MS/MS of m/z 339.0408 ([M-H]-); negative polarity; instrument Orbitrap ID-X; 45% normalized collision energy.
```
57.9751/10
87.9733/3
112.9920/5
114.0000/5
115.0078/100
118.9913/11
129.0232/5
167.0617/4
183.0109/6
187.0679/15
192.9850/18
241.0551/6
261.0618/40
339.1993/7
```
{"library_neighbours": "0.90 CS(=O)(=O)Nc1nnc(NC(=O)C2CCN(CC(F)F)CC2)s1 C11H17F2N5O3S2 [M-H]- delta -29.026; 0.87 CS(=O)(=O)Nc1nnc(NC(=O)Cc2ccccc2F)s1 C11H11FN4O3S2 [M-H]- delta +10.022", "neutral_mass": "340.0475", "candidate_formulas": "C20H8N2O4 (-1.0 ppm), C8H15ClF2N2O8 (-1.2 ppm), C10H14F2N4O3S2 (+1.6 ppm), C13H8N8O2S (-3.0 ppm), C20H11ClF2O (+4.2 ppm); 68 CHNOPSFCl formulas within 5 ppm", "formula": "C10H14F2N4O3S2", "smiles": "c1(NS(C)(=O)=O)nnc(NC(=O)C2CCCC(F)(F)C2)s1"}
